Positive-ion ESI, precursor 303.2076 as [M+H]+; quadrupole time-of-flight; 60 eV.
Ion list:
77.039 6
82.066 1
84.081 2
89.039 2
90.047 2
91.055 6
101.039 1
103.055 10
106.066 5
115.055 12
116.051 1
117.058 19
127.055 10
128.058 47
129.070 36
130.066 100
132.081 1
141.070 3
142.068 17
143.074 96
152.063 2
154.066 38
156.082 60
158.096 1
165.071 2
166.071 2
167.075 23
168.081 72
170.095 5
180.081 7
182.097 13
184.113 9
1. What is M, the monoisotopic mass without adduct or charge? 302.1994
2. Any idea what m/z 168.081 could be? C12H10N+
3. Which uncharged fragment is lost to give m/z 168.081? C6H17NO2
4. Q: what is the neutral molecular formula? C18H26N2O2
5. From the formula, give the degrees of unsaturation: 7
6. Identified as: 1-ethoxy-3-[2-(1H-indol-2-yl)piperidin-1-yl]propan-2-ol
7. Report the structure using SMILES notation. c1ccc2[nH]c(C3CCCCN3CC(O)COCC)cc2c1
